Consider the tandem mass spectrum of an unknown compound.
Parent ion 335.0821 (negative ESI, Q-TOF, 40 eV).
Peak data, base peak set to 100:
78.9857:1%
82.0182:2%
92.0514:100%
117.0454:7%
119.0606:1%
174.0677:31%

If [M-H]- is correct, the neutral compound is 335.0821 + 1.0073 = 336.0894 Da.
formula_candidates=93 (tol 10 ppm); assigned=C14H16N4O4S; error=+0.4 ppm; rdbe=9
Observed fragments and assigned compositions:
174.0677 C9H8N3O-, loss of C5H7NO3S
117.0454 C7H5N2-, loss of C7H10N2O4S
92.0514 C6H6N-, loss of C8H9N3O4S
Putative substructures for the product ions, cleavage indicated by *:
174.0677 *C1=NN(c2ccccc2)C(=O)CN1
92.0514 *N(*)c1ccccc1
The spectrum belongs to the C14H16N4O4S compound O=C(NC1CCS(=O)(=O)C1)C1=NN(c2ccccc2)C(=O)CN1.
